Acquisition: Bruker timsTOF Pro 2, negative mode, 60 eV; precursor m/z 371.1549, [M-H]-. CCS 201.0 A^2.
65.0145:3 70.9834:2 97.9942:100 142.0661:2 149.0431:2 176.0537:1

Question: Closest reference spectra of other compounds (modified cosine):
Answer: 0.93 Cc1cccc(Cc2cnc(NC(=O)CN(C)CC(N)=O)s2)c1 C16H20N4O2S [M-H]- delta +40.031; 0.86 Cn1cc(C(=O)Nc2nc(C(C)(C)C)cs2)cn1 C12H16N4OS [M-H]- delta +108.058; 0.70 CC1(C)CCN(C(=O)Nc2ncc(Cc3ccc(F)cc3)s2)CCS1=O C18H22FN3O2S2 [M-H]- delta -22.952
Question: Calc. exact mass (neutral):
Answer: 372.1620
Question: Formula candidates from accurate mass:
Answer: C19H24N4O2S (+0.5 ppm), C14H19F3N8O (-3.3 ppm), C13H24ClF3N6O (-8.2 ppm); 82 CHNOPSFCl formulas within 10 ppm
Question: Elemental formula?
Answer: C19H24N4O2S
Question: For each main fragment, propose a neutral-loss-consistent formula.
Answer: 97.9942 C3H2N2S-; 65.0145 C3HN2-
Question: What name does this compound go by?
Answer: N-methyl-1-[({5-[(3-methylphenyl)methyl]-1,3-thiazol-2-yl}carbamoyl)methyl]pyrrolidine-2-carboxamide
Question: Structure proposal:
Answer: CNC(=O)C1CCCN1CC(=O)Nc1ncc(Cc2cccc(C)c2)s1
